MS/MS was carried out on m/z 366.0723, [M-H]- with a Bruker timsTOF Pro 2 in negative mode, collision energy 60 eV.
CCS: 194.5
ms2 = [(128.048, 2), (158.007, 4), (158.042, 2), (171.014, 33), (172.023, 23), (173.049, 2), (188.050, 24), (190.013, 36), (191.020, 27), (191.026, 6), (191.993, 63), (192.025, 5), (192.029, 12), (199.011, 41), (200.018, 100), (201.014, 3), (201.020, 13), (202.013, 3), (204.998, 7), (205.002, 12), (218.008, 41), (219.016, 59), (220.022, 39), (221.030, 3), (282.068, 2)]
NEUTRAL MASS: 367.0791
CANDIDATE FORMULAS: C19H14FN3O2S (+1.4 ppm), C8H20ClF2N7OS2 (-8.6 ppm), C9H17F4N5O2S2 (+9.8 ppm); 140 CHNOPSFCl formulas within 10 ppm
FORMULA: C19H14FN3O2S
GROUPS: amide; lactam; benzene ring; thiazole; aryl fluoride
SMILES: NC(=O)c1cccc(-c2nc(-c3cc4c(cc3F)NC(=O)CC4)cs2)c1
